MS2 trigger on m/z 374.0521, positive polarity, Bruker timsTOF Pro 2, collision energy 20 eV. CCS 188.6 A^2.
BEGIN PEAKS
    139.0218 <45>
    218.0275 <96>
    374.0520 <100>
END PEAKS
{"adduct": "[M+H]+", "formula": "C18H15NO4S2", "precursor_ion": "C18H16NO4S2+", "smiles": "Cc1ccc(S(=O)(=O)Cc2csc(-c3cccc(C(=O)O)c3)n2)cc1"}
